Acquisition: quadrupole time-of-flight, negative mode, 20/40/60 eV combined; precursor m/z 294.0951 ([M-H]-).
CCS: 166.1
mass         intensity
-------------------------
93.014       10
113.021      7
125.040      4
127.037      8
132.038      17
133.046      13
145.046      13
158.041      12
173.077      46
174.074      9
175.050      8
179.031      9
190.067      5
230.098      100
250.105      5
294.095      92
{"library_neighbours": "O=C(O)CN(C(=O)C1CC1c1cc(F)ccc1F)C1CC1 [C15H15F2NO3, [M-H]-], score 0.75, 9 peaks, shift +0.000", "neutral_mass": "295.1020", "candidate_formulas": "C6H17F3N5O3P (+0.9 ppm), C15H15F2NO3 (+1.3 ppm), C12H22ClNO3S (+5.0 ppm), C8H12F3N7O2 (+6.5 ppm); 31 CHNOPSFCl formulas within 10 ppm", "formula": "C15H15F2NO3", "precursor_ion": "C15H14F2NO3-", "fragments": "230.098 C14H13FNO-, 145.046 C10H6F-, 133.046 C9H6F-, 132.038 C9H5F-, 93.014 C6H2F-", "groups": "carboxylic acid, amide, benzene ring, aryl fluoride", "smiles": "O=C(O)CN(C(=O)C1CC1c1ccc(F)cc1F)C1CC1", "name": "2-{N-cyclopropyl-1-[2-(2,4-difluorophenyl)cyclopropyl]formamido}acetic acid"}
